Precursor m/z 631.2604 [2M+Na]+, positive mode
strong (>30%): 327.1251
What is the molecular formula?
C15H20N4OS
Annotated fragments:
327.1251 C15H20N4NaOS+
Instrument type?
Bruker timsTOF Pro 2
Collision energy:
60 eV
Collision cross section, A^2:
237.5
